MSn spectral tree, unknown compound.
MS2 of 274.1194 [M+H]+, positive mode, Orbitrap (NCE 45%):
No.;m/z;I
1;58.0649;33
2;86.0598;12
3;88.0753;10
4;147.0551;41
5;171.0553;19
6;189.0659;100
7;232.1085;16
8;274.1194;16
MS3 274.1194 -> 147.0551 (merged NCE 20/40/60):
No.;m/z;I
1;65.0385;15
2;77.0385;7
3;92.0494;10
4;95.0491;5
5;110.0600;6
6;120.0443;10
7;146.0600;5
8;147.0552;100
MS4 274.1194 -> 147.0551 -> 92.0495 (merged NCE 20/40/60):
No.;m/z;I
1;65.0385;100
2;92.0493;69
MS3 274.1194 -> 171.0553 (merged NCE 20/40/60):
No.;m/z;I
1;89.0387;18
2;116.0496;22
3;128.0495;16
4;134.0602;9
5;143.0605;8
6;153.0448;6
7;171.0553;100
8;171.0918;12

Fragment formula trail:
C14H16N3O3+ -(C6H9NO2)-> C8H7N2O+ -(C2HNO)-> C6H6N+
C14H16N3O3+ -(C4H9NO2)-> C10H7N2O+
1. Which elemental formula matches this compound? C14H15N3O3
2. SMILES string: CC1C(=O)N(c2ccc3c(c2)NC(=O)CC3)C(=O)N1C
